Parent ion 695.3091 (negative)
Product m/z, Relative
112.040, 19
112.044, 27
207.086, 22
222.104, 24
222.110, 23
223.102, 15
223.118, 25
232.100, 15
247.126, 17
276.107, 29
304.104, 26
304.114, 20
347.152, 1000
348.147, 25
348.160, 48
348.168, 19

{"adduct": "[2M-H]-", "neutral_mass": "348.1586", "formula": "C20H20N4O2", "fragments": "347.152 C20H19N4O2-", "smiles": "CN1CC(C(=O)Nc2ccc(-c3nc4ccccc4n3C)cc2)CC1=O", "instrument": "Bruker timsTOF Pro 2", "collision_energy": "60 eV", "ccs": "278.6"}
